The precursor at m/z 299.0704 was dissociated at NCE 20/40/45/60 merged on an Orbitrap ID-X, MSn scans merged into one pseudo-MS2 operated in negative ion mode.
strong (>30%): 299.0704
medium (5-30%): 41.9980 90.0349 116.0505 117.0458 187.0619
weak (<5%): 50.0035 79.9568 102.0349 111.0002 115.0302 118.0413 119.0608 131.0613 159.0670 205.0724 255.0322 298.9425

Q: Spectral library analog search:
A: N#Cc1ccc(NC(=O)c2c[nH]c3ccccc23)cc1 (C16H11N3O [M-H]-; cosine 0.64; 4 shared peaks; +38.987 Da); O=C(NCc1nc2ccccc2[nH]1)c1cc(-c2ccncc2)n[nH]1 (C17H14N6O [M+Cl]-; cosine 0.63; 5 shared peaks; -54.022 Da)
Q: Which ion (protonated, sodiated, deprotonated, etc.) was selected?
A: [M-H]-
Q: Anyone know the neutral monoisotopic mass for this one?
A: 300.0778
Q: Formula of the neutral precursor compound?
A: C15H13ClN4O
Q: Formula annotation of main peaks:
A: 187.0619 C9H7N4O-; 117.0458 C7H5N2-; 90.0349 C6H4N-
Q: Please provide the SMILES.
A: Cn1nnc2cc(CNC(=O)c3cccc(Cl)c3)ccc21
Q: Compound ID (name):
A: 3-CHLORO-N-[(1-METHYL-1H-1,2,3-BENZOTRIAZOL-5-YL)METHYL]BENZAMIDE
